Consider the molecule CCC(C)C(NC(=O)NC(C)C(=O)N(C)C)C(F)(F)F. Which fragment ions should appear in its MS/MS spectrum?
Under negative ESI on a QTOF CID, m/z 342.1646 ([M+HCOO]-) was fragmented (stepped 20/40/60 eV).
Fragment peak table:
dominant [above 30% of base peak]: 296.159. intermediate [5-30%]: 141.067,226.156,276.153. minor [below 5%]: 68.996,82.066,134.078.
